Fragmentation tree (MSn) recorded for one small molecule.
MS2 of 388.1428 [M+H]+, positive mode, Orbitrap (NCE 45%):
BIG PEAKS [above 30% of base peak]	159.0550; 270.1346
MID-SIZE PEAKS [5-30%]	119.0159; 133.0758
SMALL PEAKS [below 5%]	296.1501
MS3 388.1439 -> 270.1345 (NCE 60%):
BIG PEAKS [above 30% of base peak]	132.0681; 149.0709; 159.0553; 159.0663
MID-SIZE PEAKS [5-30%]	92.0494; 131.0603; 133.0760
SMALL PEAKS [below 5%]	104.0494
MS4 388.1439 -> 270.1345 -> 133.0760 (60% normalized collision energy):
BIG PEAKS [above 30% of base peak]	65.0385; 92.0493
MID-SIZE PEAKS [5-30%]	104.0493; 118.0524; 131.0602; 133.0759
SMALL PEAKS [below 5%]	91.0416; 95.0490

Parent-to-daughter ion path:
C18H22N5O3S+ -(C4H6O2S)-> C14H16N5O+ -(C6H7N3O)-> C8H9N2+
1. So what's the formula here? C18H21N5O3S
2. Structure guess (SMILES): Cc1nn(C2CCS(=O)(=O)C2)c(C)c1NC(=O)c1ccc2c(c1)ncn2C
